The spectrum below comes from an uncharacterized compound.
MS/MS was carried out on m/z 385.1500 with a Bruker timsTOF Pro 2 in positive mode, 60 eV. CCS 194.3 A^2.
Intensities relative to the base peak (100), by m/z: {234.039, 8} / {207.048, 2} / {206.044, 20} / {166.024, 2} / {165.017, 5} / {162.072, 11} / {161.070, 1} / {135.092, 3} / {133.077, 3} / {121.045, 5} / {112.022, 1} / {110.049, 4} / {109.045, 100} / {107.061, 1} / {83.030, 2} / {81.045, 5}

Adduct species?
[M+H]+
Molecule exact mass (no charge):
384.1420
Which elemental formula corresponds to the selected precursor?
C20H22FN4OS+
Dominant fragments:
234.039 C12H9FNOS+; 206.044 C11H9FNS+; 109.045 C7H6F+
Fragment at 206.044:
C11H9FNS+
Identify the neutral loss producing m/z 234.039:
C8H13N3
Which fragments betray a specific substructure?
109.045 = fluorobenzyl
What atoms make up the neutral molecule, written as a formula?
C20H21FN4OS
Double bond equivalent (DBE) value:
12
Functional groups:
amide; benzene ring; piperidine; pyrazole; thiazole; aryl fluoride
What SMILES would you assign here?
Cc1nc(Cc2ccc(F)cc2)sc1C(=O)N1CCCC(c2ccn[nH]2)C1
